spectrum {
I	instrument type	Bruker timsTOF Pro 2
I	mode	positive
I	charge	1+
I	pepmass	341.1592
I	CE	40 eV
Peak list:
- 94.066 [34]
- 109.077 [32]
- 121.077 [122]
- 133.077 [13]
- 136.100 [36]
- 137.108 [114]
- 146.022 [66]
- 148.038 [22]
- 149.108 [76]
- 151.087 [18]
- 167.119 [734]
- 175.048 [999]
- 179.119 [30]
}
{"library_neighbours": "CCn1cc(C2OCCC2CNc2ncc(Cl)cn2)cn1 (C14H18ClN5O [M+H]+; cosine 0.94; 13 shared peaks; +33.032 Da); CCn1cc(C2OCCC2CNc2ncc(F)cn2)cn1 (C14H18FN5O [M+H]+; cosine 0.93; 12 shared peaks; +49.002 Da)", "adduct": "[M+H]+", "candidate_formulas": "C16H19F3N4O (+2.4 ppm), C18H25FO3S (+3.2 ppm), C15H29FO3S2 (-6.7 ppm), C15H27ClF2N2S (-9.5 ppm); 49 CHNOPSFCl formulas within 10 ppm", "formula": "C16H19F3N4O", "fragments": "175.048 C7H6F3N2+, 167.119 C9H15N2O+, 146.022 C6H3F3N+", "smiles": "CCn1nccc1C1OCCC1CNc1cc(C(F)(F)F)ccn1"}
